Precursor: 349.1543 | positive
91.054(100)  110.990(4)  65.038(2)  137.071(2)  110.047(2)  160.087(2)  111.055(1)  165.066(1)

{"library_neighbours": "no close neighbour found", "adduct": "[M+H]+", "formula": "C21H20N2O3", "fragments": "91.054 C7H7+", "groups": "amide, benzene ring, pyridine", "smiles": "O(Cc1ccccc1)c1cccnc1NC(=O)C(C)Oc1ccccc1", "instrument": "Orbitrap ID-X", "collision_energy": "60% (normalized)"}
